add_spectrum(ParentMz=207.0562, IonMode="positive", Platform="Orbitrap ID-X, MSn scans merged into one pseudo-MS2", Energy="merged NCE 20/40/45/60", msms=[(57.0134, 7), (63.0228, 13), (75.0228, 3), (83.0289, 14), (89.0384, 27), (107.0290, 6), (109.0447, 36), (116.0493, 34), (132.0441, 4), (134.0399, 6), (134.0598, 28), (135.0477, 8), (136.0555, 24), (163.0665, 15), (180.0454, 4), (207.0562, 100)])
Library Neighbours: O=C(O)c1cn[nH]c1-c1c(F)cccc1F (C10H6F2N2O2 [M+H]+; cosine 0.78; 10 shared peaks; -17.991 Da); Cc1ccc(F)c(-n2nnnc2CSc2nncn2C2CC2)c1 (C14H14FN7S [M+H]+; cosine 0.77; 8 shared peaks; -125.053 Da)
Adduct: [M+H]+
Neutral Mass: 206.0492
Candidate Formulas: C10H7FN2O2 (-1.1 ppm), C5H8ClFN6 (+3.0 ppm), C11H11O2P (-3.6 ppm), C13H6N2O (+4.4 ppm), C12H11ClO (-4.5 ppm); 6 CHNOPSFCl formulas within 5 ppm
Formula: C10H7FN2O2
Fragments: 163.0665 C9H8FN2+, 109.0447 C7H6F+, 107.0290 C7H4F+
Diagnostic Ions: 109.0447 = fluorobenzyl
Smiles: O=C(O)c1ccc(-n2cccn2)c(F)c1
